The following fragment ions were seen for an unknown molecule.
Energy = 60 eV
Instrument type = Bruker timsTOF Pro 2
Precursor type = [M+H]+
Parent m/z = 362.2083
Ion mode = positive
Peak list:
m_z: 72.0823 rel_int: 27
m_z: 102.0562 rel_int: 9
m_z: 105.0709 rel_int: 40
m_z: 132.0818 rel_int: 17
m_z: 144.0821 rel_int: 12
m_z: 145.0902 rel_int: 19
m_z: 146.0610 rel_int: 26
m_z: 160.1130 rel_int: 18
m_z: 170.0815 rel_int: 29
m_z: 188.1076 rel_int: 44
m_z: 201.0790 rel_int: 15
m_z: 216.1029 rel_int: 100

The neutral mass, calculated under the [M+H]+ assumption, is 362.2083 - 1.0073 = 361.2010 Da.
Elemental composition C19H27N3O4 (+2.4 ppm, RDBE 8), picked from 36 formulas within 10 ppm.
Top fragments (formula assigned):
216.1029 C13H14NO2+, loss of C6H14N2O2
188.1076 C12H14NO+, loss of C7H14N2O3
170.0815 C8H12NO3+, loss of C11H16N2O
146.0610 C9H8NO+, loss of C10H20N2O3
145.0902 C10H11N+, loss of C9H17N2O4
105.0709 C8H9+, loss of C11H19N3O4
72.0823 C4H10N+, loss of C15H18N2O4
We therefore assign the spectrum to Cc1ccc(N2CCC(C(=O)N(CCN(C)C)CC(=O)O)C2=O)cc1C, a compound of formula C19H27N3O4.
